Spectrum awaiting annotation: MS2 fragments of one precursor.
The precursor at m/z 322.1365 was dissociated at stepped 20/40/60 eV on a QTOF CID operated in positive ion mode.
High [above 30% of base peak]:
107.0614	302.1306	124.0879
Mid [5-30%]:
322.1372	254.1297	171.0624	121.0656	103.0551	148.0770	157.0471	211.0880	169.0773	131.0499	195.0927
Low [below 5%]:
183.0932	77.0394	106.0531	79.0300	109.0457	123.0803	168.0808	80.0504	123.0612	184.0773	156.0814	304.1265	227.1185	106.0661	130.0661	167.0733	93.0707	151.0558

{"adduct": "[M+H]+", "precursor_ion": "C16H18F2N3O2+", "fragments": "302.1306 C16H17FN3O2+, 171.0624 C9H9F2O+, 157.0471 C8H7F2O+, 123.0803 C8H11O+", "formula": "C16H17F2N3O2", "groups": "amide; benzene ring", "smiles": "CC(NC(=O)CCc1cccc(OC(F)F)c1)c1cnccn1", "name": "3-[3-(difluoromethoxy)phenyl]-N-[1-(pyrazin-2-yl)ethyl]propanamide"}
